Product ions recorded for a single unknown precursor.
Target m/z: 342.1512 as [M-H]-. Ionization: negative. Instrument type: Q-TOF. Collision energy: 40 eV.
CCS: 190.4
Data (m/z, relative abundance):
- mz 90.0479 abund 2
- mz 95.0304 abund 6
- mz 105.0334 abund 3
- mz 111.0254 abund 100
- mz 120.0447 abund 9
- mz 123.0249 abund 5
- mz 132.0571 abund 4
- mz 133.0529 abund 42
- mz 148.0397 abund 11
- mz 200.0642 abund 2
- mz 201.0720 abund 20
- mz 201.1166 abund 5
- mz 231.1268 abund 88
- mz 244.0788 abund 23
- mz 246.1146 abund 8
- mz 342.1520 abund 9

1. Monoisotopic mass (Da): 343.1584
2. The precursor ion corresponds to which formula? C20H21FNO3-
3. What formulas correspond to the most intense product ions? 244.0788 C14H11FNO2-, 231.1268 C14H17NO2-, 201.0720 C13H10FO-, 133.0529 C8H7NO-, 111.0254 C6H4FO-
4. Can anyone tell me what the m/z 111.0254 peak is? C6H4FO-
5. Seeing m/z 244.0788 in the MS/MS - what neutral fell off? C6H10O
6. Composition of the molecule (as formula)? C20H22FNO3
7. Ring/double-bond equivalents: 10
8. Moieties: amide; alcohol; benzene ring; aryl fluoride
9. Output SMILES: O=C(NC(CCO)C1CC1)c1cccc(COc2cccc(F)c2)c1
10. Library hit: N-(1-cyclopropyl-3-hydroxypropyl)-3-[(3-fluorophenoxy)methyl]benzamide
